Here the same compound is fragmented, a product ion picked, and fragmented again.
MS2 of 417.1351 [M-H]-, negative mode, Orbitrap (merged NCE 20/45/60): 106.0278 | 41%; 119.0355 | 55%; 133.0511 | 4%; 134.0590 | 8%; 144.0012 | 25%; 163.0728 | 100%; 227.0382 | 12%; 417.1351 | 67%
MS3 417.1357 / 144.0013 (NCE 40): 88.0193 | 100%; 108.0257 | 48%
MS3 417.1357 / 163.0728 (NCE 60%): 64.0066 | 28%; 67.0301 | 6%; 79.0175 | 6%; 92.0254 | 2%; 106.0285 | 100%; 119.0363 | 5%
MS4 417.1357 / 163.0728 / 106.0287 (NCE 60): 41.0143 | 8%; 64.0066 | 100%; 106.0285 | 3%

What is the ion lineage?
C18H19ClFN8O-, minus C12H15N7O gives C6H4ClFN-
C18H19ClFN8O-, minus C12H12ClFN2O gives C6H7N6-
1. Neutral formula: C18H20ClFN8O
2. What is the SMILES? C(=O)(CN1CCN(c2ncnc3c2nnn3CC)CC1)Nc1ccc(F)c(Cl)c1
